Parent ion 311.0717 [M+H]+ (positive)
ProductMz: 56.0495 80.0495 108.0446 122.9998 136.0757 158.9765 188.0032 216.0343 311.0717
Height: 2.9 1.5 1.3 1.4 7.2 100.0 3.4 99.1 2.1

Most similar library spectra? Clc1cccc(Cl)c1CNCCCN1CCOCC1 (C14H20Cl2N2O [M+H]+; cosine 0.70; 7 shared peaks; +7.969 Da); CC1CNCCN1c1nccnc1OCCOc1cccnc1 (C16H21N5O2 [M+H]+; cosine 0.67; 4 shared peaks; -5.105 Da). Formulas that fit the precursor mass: C15H16Cl2N2O (+1.5 ppm), C11H8F6N4 (-2.9 ppm), C12H15N4O2PS (-2.9 ppm); 36 CHNOPSFCl formulas within 5 ppm. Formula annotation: C15H16Cl2N2O. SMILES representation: Clc1cccc(CNCCCOc2ccccn2)c1Cl. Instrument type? Orbitrap ID-X. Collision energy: stepped or merged NCE 20/30/60.
